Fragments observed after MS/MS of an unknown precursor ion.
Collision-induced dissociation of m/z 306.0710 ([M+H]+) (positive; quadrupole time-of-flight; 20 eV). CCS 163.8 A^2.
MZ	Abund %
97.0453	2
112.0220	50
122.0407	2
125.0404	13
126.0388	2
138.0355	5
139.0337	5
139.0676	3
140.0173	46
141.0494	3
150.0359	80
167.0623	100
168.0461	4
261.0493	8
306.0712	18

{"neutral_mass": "305.0634", "precursor_ion": "C14H13FN3O2S+", "fragments": "167.0623 C8H8FN2O+, 125.0404 C7H6FO+, 112.0220 C5H6NS+", "formula": "C14H12FN3O2S", "smiles": "s1cc(Cc2nc(COc3cccc(F)c3)no2)nc1C"}
